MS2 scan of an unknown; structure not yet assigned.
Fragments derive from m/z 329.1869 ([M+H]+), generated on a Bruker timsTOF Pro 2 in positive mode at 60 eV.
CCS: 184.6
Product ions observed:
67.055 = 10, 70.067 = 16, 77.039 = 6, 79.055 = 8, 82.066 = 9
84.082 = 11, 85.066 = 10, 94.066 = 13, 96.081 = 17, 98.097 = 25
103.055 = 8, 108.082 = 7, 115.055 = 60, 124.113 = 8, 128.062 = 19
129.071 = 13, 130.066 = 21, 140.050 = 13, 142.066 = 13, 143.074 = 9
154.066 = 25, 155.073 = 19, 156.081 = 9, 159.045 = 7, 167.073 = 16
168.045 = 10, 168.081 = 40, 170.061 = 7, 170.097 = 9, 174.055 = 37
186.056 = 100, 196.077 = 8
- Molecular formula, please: C19H24N2O3
- Write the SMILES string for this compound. O=C(O)c1ccc2[nH]cc(C3CCN(CC4CCCO4)CC3)c2c1
